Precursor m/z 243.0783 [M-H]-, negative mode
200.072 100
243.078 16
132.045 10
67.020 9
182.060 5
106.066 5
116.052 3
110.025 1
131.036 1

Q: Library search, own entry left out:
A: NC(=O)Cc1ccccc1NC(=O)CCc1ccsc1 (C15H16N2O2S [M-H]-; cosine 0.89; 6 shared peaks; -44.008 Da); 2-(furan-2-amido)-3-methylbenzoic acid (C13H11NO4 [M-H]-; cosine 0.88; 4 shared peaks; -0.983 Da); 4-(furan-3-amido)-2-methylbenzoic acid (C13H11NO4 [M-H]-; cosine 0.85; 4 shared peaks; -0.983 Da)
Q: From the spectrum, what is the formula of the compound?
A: C13H12N2O3
Q: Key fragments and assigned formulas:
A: 200.072 C12H10NO2-; 182.060 C12H8NO-; 132.045 C8H6NO-; 116.052 C8H6N-; 106.066 C7H8N-; 67.020 C4H3O-
Q: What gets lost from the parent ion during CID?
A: CHNO (isocyanic acid) to 200.072
Q: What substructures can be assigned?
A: amide, benzene ring, furan
Q: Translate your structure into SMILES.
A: c1(NC(=O)c2ccoc2)ccccc1CC(N)=O
Q: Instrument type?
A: Bruker timsTOF Pro 2
Q: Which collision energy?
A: 20/40/60 eV combined
Q: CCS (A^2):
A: 152.6
